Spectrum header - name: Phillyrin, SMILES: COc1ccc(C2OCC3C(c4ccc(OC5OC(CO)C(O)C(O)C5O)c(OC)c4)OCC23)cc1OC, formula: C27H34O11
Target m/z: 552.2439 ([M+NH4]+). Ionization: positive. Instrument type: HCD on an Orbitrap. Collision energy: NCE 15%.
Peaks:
mass:137.0599 | rel:12 | id:C8H9O2+ / mass:151.0757 | rel:5 | id:C9H11O2+ / mass:175.0757 | rel:13 | id:C11H11O2+ / mass:180.0871 | rel:10 / mass:189.0914 | rel:19 | id:C12H13O2+ / mass:201.0914 | rel:10 | id:C13H13O2+ / mass:205.0864 | rel:18 | id:C12H13O3+ / mass:219.1021 | rel:17 | id:C13H15O3+ / mass:231.1020 | rel:10 | id:C14H15O3+ / mass:235.0969 | rel:59 | id:C13H15O4+ / mass:249.1125 | rel:74 | id:C14H17O4+ / mass:284.1049 | rel:6 / mass:285.1129 | rel:6 / mass:325.1437 | rel:5 | id:C20H21O4+ / mass:337.1438 | rel:31 | id:C21H21O4+ / mass:355.1544 | rel:100 | id:C21H23O5+
